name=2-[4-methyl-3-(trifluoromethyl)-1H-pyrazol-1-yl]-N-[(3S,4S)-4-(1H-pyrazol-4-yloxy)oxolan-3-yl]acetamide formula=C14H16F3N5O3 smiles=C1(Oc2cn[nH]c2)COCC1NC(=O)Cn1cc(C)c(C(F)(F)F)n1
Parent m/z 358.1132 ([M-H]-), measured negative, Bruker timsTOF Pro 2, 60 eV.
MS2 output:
above 30% of base peak: m/z 82.017 103.030 109.021 129.027 149.034
5-30%: m/z 68.995 109.041 123.037
CCS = 178.1
